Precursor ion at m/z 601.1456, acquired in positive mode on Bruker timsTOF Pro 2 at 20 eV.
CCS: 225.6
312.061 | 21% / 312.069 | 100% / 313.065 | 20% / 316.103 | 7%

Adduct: [2M+Na]+
Neutral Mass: 289.0784
Formula: C12H16FNO4S
